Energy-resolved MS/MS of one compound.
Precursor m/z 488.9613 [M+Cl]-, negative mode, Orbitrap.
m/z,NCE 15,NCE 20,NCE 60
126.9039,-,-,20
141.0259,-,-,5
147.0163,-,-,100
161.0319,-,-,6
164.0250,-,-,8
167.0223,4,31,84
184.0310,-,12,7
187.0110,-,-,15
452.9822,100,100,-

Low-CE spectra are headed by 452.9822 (C14H10F4IN4O-); high-CE spectra are headed by 147.0163 (C5H2F3N2-).
Question: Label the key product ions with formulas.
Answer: 452.9822 C14H10F4IN4O-; 167.0223 C5H3F4N2-; 147.0163 C5H2F3N2-; 126.9039 I-
Question: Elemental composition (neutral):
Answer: C14H11F4IN4O
Question: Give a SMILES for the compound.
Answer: c1c(C(F)F)nn(CC(=O)NN=Cc2cccc(I)c2)c1C(F)F
Question: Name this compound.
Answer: 2-[3,5-bis(difluoromethyl)-1H-pyrazol-1-yl]-N'-(3-iodobenzylidene)acetohydrazide
